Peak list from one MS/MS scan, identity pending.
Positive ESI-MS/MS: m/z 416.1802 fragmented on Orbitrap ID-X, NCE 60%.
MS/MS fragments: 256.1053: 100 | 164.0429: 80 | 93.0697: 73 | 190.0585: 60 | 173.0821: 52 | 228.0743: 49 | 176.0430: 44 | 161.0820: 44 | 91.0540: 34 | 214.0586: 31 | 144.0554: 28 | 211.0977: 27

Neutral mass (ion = [M+H]+): 416.1802 - 1.0073 = 415.1729 Da.
Mass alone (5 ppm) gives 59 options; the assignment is C20H20F3N7, error -0.7 ppm, RDBE 13.
Interpreting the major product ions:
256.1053 C12H13F3N3+, loss of C8H8N4
190.0585 C7H7F3N3+, loss of C13H14N4
173.0821 C9H9N4+, loss of C11H12F3N3
164.0429 C5H5F3N3+, loss of C15H16N4
93.0697 C7H9+, loss of C13H12F3N7
Structural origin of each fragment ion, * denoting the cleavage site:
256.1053 *CC1CC(C)N(c2nccc(C(F)(F)F)n2)C1C*
190.0585 *C(C)N(*)c1nccc(C(F)(F)F)n1
164.0429 *N(*)c1nccc(C(F)(F)F)n1
Formula C20H20F3N7 - structure Cc1nc(N2CC3CC(C)N(c4nccc(C(F)(F)F)n4)C3C2)c2ccncc2n1.
